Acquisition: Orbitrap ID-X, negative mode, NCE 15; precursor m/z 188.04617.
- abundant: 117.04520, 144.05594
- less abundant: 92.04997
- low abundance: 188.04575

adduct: [M-H]-
formula: C9H7N3O2
smiles: O=C(O)c1cnn(-c2ccccc2)n1
name: 2-phenyl-2H-1,2,3-triazole-4-carboxylic acid
